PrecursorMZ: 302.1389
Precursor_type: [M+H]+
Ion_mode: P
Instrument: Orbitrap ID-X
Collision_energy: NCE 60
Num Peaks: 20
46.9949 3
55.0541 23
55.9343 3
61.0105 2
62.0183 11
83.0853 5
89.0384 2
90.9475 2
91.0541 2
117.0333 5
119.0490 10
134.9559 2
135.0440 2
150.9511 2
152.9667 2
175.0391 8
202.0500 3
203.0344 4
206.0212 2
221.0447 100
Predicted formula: C17H19NO4
Interpreted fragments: 175.0391 C10H7O3+; 119.0490 C8H7O+; 55.0541 C4H7+
Which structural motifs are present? amide, methoxy, benzene ring
Structure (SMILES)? c1(C(=O)NC2CCCCC2)cc2cccc(OC)c2oc1=O
